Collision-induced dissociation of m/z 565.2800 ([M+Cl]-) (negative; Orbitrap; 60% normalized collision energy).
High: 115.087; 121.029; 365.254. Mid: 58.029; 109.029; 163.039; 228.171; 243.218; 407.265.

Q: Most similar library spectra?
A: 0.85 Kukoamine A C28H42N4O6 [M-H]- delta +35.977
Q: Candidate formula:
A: C28H42N4O6
Q: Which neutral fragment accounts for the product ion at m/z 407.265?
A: C7H7ClO2
Q: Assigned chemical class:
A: Benzenoids / Phenols
Q: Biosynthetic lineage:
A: Alkaloids > Ornithine alkaloids
Q: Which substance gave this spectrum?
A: Kukoamine B
Q: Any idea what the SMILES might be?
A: NCCCN(CCCCNCCCNC(=O)CCc1ccc(O)c(O)c1)C(=O)CCc1ccc(O)c(O)c1
Q: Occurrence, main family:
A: Solanaceae
